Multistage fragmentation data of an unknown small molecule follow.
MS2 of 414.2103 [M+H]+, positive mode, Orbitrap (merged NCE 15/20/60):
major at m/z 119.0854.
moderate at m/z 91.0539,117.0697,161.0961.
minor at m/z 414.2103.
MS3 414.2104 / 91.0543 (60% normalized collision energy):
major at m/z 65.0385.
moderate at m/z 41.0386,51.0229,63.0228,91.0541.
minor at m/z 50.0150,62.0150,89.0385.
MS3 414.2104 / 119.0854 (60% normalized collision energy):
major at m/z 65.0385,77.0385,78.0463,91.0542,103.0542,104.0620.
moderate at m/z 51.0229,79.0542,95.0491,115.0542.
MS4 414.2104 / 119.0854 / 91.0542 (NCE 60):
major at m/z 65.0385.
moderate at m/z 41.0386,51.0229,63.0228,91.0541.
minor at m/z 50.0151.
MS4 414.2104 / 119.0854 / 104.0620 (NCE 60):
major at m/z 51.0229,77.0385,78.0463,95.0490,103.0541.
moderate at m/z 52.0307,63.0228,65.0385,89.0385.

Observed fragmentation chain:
C24H32NO3S+, minus C17H25NO3S gives C7H7+
C24H32NO3S+, minus C15H21NO3S gives C9H11+, minus C2H4 gives C7H7+
C24H32NO3S+, minus C15H21NO3S gives C9H11+, minus CH3 gives C8H8+
Neutral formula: C24H31NO3S
SMILES: CCc1ccc(CN(C(=O)c2ccc(C(C)(C)C)cc2)C2CCS(=O)(=O)C2)cc1
Assigned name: 4-tert-butyl-N-(1,1-dioxidotetrahydrothiophen-3-yl)-N-(4-ethylbenzyl)benzamide
